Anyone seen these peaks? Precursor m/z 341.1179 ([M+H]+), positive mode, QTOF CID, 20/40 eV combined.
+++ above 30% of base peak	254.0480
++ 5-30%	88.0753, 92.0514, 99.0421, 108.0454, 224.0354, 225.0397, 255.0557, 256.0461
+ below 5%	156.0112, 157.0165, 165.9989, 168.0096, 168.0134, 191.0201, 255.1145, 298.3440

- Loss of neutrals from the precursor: C4H9NO (morpholine) to 254.0480
- What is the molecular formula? C15H20N2O5S
- Suggested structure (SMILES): O=C(Nc1ccccc1S(=O)(=O)N1CCOCC1)C1CCOC1
- Identified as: N-[2-(morpholine-4-sulfonyl)phenyl]oxolane-3-carboxamide
